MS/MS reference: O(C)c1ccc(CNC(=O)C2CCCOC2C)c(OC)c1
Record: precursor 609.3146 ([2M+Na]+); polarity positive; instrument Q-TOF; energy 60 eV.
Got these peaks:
151.0760 [13]
159.1173 [15]
316.1524 [100]
Collision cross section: 247.7
